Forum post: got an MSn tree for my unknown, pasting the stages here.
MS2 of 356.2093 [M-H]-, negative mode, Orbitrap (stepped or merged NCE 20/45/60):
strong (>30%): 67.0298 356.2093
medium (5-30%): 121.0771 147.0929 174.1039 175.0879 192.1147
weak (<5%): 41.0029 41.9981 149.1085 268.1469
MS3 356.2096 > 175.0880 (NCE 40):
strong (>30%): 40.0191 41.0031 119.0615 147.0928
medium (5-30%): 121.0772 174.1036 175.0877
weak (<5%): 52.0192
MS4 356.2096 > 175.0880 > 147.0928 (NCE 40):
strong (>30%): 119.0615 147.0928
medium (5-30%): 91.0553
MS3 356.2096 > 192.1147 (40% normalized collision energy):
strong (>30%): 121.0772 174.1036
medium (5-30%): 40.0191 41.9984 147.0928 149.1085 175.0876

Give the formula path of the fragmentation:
C19H26N5O2- -(C9H15N3O)-> C10H11N2O- -(CO)-> C9H11N2-
C19H26N5O2- -(C9H12N2O)-> C10H14N3O-
formula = C19H27N5O2
smiles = C(Cc1n[nH]c2c1CCCC2)C(=O)NC1CC(Cn2cccn2)CC1O
